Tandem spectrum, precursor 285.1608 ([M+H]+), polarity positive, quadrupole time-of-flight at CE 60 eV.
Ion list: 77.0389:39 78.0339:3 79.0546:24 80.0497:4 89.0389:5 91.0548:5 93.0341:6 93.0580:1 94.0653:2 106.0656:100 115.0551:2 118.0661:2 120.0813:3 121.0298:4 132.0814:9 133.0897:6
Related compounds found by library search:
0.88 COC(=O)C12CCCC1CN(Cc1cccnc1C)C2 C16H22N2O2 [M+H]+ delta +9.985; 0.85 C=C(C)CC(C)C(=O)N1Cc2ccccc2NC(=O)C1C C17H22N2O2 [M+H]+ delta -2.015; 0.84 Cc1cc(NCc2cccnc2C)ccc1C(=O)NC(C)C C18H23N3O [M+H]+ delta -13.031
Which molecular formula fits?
C17H20N2O2
Propose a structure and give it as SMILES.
CC(C)Nc1cccc(CNC(=O)c2cccc(O)c2)c1
